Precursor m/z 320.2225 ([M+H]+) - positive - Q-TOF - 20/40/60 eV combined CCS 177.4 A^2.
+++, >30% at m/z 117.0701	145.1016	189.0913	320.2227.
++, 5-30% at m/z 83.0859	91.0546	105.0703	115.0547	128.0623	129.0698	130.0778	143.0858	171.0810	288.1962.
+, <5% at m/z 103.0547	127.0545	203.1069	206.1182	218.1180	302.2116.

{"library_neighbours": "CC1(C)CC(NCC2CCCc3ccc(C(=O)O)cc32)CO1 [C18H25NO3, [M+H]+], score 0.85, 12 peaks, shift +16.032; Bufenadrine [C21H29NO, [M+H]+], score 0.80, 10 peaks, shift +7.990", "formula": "C19H29NO3", "precursor_ion": "C19H30NO3+", "fragments": "189.0913 C12H13O2+, 145.1016 C11H13+, 117.0701 C9H9+", "smiles": "COCC(CC(C)C)NCC1CCCc2ccc(C(=O)O)cc21", "name": "8-{[(1-methoxy-4-methylpentan-2-yl)amino]methyl}-5,6,7,8-tetrahydronaphthalene-2-carboxylic acid"}
